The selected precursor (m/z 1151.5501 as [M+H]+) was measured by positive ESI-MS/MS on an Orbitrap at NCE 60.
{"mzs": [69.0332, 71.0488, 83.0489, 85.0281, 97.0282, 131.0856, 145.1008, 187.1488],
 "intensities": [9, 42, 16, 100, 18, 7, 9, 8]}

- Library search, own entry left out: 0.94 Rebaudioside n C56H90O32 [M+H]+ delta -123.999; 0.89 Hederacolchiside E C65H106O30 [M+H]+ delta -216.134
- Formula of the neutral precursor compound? C54H86O26
- Determine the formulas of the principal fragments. 97.0282 C5H5O2+, 85.0281 C4H5O2+, 83.0489 C5H7O+, 71.0488 C4H7O+, 69.0332 C4H5O+
- Tentative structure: CC1OC(OC2C(CO)OC(OCC3OC(OC(=O)C45CCC6(C)C(=CCC7C8(C)CC(O)C(O)C(C)(C(=O)O)C8CCC76C)C4CC(C)(C)CC5O)C(OC4OC(CO)C(O)C(O)C4O)C(O)C3O)C(O)C2O)C(O)C(O)C1O
